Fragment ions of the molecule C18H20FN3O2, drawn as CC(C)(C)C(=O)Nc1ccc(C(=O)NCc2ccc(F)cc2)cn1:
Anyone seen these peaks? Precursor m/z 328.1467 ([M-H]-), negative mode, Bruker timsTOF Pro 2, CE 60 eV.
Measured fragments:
m/z:
93.047,177.103,94.031,119.024,134.038,91.030,119.028,244.089,134.036,118.043
abundance:
100,23,17,16,14,8,6,5,4,3
Collision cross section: 192.4
